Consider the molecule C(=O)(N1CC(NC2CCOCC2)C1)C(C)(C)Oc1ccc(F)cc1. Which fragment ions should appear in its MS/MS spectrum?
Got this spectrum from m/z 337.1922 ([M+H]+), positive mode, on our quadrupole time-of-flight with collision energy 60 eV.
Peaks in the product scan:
#MZ  relative abundance  label
67.0541  30  C5H7+
70.0649  84  C4H8N+
80.0495  30  C5H6N+
81.0572  30  C5H7N+
84.0810  32  C5H10N+
95.0292  57  C6H4F+
96.0809  100  C6H10N+
113.0399  33  C6H6FO+
Collision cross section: 175.4
